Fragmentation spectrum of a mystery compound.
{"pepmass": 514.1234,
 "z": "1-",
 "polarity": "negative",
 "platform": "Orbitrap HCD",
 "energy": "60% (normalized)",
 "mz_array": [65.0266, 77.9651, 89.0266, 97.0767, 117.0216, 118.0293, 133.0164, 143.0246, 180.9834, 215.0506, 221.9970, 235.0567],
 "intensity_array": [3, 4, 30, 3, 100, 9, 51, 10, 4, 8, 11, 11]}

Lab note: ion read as [M-H]-, so M = 514.1234 + 1.0073 = 515.1307 Da.
Mass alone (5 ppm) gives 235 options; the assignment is C25H23F2N3O5S, error -3.8 ppm, RDBE 15.
Annotated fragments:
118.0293 C7H4NO-, loss of C18H18F2N2O4S
117.0216 C7H3NO-, loss of C18H19F2N2O4S
97.0767 C5H9N2-, loss of C20H13F2NO5S
89.0266 C6H3N-, loss of C19H19F2N2O5S
77.9651 NO2S-, loss of C25H22F2N2O3
65.0266 C4H3N-, loss of C21H19F2N2O5S
Identified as CC(C)(C)NC(=O)NS(=O)(=O)c1cc(C#N)ccc1Oc1cccc(-c2ccc(OC(F)F)cc2)c1 (molecular formula C25H23F2N3O5S).
